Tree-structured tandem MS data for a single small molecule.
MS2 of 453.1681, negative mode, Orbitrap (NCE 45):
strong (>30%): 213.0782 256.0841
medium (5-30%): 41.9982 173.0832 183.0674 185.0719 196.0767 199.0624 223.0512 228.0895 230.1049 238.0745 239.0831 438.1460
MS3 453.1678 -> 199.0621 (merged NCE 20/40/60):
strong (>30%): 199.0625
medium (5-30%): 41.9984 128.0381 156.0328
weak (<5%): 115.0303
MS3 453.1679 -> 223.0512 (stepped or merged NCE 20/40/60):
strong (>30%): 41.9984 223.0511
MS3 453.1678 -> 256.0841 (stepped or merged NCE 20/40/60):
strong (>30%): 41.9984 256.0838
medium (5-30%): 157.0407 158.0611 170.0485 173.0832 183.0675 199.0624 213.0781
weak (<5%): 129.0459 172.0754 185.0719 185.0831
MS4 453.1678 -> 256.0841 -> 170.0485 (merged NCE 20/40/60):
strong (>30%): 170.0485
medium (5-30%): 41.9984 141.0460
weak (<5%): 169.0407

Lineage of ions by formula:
C25H21N6O3- -(C15H14N2O2)-> C10H7N4O-
C25H21N6O3- -(C12H14N4O)-> C13H7N2O2-
C25H21N6O3- -(C13H11NO)-> C12H10N5O2- -(C2H4N3O)-> C10H6N2O-
What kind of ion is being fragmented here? [M-H]-. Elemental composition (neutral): C25H22N6O3. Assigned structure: Cc1nc(-c2ccc(NC(=O)CN3C(=O)NC(C)(c4ccc5ccccc5c4)C3=O)cc2)n[nH]1.
